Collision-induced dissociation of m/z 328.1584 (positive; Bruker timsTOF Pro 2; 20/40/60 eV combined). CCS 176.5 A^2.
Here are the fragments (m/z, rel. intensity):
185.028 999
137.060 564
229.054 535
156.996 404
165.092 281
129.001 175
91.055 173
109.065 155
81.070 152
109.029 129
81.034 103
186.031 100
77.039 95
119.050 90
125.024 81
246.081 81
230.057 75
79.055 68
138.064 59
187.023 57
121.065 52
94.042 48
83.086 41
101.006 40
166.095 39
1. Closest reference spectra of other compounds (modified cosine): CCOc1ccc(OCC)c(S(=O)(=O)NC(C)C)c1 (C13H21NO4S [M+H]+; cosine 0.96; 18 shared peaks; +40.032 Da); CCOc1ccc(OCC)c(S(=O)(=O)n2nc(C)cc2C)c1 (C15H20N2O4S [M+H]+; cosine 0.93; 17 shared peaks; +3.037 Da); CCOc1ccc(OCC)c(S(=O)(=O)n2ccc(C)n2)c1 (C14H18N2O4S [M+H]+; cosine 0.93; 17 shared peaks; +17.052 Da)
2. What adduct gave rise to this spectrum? [M+H]+
3. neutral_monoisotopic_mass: 327.1504
4. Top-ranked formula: C16H25NO4S
5. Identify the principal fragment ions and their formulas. 229.054 C10H13O4S+, 185.028 C8H9O3S+, 165.092 C10H13O2+, 137.060 C8H9O2+, 129.001 C5H5O2S+, 109.065 C7H9O+, 91.055 C7H7+, 81.070 C6H9+
6. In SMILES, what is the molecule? c1c(OCC)ccc(OCC)c1S(=O)(=O)NC1CCCCC1
7. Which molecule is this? N-cyclohexyl-2,5-diethoxybenzene-1-sulfonamide
